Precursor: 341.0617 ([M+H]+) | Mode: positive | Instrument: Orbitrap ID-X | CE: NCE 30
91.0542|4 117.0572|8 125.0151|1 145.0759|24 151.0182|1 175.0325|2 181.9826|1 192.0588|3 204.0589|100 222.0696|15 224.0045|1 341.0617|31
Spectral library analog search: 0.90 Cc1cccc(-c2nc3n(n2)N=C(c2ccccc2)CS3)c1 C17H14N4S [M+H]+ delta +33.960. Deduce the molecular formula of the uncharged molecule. C17H13ClN4S. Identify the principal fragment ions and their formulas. 117.0572 C8H7N+; 91.0542 C7H7+. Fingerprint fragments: 91.0542 = benzyl/tropylium. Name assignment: 3-benzyl-6-(4-chlorophenyl)-5H-[1,2,4]triazolo[3,4-b][1,3,4]thiadiazine. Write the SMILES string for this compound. Clc1ccc(C2=CSc3nnc(Cc4ccccc4)n3N2)cc1.
